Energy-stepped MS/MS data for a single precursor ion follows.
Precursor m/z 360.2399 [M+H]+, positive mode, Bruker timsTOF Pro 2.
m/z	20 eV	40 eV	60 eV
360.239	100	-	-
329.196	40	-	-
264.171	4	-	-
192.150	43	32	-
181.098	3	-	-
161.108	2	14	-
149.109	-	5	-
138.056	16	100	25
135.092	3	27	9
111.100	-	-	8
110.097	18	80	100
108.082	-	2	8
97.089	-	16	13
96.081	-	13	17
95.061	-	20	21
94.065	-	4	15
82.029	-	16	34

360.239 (C19H30N5O2+) dominates at low energy and 110.097 (C7H12N+) at high energy.
{"formula": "C19H29N5O2", "smiles": "CCc1onc(C)c1C(=O)N(C)CC1CCCN(C)C1c1ccnn1C"}
